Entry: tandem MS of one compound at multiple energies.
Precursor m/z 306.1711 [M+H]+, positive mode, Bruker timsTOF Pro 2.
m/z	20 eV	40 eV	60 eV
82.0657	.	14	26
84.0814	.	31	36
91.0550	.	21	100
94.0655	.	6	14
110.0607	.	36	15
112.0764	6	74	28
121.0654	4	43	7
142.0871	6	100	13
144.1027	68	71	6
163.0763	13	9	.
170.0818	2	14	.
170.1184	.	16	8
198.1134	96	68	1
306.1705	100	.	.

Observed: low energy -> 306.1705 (C17H24NO4+) base peak; high energy -> 91.0550 (C7H7+) base peak.
Which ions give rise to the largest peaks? 198.1134 C10H16NO3+; 170.1184 C9H16NO2+; 170.0818 C8H12NO3+; 163.0763 C10H11O2+; 144.1027 C7H14NO2+; 142.0871 C7H12NO2+; 121.0654 C8H9O+; 112.0764 C6H10NO+. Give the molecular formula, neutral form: C17H23NO4. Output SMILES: COC(=O)C1CCN(C(=O)CCOc2ccc(C)cc2)CC1.
